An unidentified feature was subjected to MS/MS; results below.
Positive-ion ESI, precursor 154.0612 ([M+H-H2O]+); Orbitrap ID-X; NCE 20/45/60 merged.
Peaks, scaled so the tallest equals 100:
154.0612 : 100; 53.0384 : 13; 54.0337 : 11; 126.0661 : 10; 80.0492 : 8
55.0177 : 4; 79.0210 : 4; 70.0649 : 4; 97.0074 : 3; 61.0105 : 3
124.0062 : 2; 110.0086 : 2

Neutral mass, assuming [M+H-H2O]+: 154.0612 + 17.0033 = 171.0645 Da.
2 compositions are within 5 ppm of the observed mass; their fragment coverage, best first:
C6H9N3O3 +0.6 ppm, 78%
The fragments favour C6H9N3O3 (+0.6 ppm; RDBE 4).
Product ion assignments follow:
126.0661 C5H8N3O+, loss of carbon monoxide (CO)
70.0649 C4H8N+, loss of C2N2O2
55.0177 C3H3O+, loss of C3H5N3O
54.0337 C3H4N+, loss of C3H4N2O2
Fragment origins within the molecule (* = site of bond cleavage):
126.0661 *C(N)CCC(=O)C=[N+]=[N-]
55.0177 *CCC(*)=O
54.0337 *CCC(*)N
It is (2S)-2-amino-6-diazo-5-oxohexanoic acid, C6H9N3O3; SMILES string [N-]=[N+]=CC(=O)CCC(N)C(=O)O.
